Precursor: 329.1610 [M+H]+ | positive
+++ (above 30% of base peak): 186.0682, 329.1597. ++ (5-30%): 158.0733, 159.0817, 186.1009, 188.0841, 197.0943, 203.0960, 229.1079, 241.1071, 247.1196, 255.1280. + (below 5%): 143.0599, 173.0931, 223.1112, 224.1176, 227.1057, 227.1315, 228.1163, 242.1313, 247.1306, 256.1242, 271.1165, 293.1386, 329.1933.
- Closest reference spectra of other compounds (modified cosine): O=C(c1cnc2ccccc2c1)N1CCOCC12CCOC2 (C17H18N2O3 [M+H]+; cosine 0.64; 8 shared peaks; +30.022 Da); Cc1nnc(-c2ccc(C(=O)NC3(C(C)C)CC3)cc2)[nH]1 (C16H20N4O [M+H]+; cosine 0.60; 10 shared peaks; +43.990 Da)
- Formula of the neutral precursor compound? C17H20N4O3
- Major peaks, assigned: 293.1386 C17H17N4O+; 271.1165 C14H15N4O2+; 247.1196 C12H15N4O2+; 241.1071 C13H13N4O+; 229.1079 C12H13N4O+
- Propose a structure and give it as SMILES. CNc1ncnc2cc(C(=O)N3CCOC4CCOCC43)ccc12
- Instrument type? Bruker timsTOF Pro 2
- Which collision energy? 40 eV
- Collision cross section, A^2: 203.9
